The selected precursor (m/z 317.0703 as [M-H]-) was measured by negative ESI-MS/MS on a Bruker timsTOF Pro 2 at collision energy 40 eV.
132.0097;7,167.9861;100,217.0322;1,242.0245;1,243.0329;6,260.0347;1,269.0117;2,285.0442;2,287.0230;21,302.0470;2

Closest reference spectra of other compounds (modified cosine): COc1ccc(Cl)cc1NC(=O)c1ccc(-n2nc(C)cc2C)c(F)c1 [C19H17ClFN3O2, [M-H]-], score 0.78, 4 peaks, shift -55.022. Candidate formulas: C8H17Cl2FN6O2 (+0.5 ppm), C16H15ClN2O3 (+1.4 ppm), C10H10N10OS (+5.0 ppm), C11H21ClFO5P (-7.4 ppm), C8H20FN4O2PS2 (+8.3 ppm); 77 CHNOPSFCl formulas within 10 ppm. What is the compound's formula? C16H15ClN2O3. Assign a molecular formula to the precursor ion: C16H14ClN2O3-. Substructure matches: amide; methoxy; benzene ring; aryl chloride. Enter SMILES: COc1ccc(Cl)cc1NC(=O)c1cccc(NC(C)=O)c1.
